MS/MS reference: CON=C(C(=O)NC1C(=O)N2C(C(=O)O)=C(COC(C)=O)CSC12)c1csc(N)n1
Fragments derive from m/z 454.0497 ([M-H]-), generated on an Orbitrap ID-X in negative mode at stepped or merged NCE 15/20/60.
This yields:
mass=239.0237, height=100
mass=59.0134, height=15 C2H3O2-
mass=123.9971, height=13 C4H2N3S-
mass=195.0341, height=13 C7H7N4OS-
mass=319.0194, height=12
mass=316.0496, height=10
mass=350.0375, height=10
mass=81.9752, height=9 C3NS-
mass=208.0053, height=9
mass=163.0080, height=8 C6H3N4S-
mass=110.0065, height=7 C5H4NS-
mass=57.9752, height=7 CNS-
